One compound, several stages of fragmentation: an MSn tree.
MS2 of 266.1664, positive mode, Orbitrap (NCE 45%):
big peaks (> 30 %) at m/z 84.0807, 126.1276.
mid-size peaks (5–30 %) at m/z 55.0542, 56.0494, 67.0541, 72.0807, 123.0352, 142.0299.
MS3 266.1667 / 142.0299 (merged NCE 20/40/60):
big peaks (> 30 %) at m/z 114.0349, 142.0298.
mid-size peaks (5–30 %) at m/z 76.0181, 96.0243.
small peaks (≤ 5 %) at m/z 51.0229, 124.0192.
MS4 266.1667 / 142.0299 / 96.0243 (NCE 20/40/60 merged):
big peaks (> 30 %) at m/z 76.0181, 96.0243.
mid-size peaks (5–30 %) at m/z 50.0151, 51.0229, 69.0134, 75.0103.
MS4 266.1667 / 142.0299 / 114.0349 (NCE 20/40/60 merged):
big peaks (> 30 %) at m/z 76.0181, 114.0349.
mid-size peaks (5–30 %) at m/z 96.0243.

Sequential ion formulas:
C14H21FN3O+, minus C5H17FN2 gives C9H4NO+
- Precursor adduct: [M+H]+
- Deduce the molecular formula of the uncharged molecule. C14H20FN3O
- Structure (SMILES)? CC(C)N1CCC(NC(=O)c2ccc(F)cn2)CC1
